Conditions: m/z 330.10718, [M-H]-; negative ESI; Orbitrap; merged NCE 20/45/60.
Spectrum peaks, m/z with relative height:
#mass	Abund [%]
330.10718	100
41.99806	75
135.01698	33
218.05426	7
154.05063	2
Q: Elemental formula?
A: C14H16F3N3O3
Q: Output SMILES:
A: O=C(NCC1(C(=O)O)CCC1)c1cc(C(F)(F)F)nn1C1CC1
